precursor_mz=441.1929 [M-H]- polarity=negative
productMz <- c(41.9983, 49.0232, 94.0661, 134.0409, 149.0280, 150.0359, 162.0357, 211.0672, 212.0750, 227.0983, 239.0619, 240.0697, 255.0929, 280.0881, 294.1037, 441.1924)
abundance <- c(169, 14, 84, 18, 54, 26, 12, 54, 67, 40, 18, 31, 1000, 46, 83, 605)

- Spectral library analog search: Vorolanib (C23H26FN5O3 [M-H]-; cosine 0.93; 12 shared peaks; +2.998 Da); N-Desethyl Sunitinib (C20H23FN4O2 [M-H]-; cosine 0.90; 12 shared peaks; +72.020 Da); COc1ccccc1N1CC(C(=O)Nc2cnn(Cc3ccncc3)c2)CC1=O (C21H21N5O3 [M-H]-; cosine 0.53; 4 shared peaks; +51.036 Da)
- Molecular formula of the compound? C23H27FN4O4
- Marker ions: 41.9983 = cyanate
- Please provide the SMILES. Cc1[nH]c(C=C2C(=O)Nc3ccc(F)cc32)c(C)c1C(=O)NCC(O)CN1CCOCC1
- Instrument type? Orbitrap ID-X, MSn scans merged into one pseudo-MS2
- CE: stepped or merged NCE 20/40/45/60
